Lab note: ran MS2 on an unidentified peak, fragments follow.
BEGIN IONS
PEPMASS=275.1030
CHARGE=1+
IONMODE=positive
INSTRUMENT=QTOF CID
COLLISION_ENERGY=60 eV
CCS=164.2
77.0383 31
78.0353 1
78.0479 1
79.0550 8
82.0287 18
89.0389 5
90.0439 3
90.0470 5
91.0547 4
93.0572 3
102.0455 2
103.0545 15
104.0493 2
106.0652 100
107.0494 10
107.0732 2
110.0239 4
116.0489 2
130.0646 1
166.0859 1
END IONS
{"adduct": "[M+H]+", "neutral_mass": "274.0954", "fragments": "106.0652 C7H8N+, 103.0545 C8H7+, 91.0547 C7H7+, 90.0470 C7H6+, 89.0389 C7H5+, 82.0287 C4H4NO+, 79.0550 C6H7+, 77.0383 C6H5+", "formula": "C14H14N2O4", "groups": "carboxylic acid; amide; benzene ring", "smiles": "O=C(O)CCc1ccc(NC(=O)Cc2ccon2)cc1"}
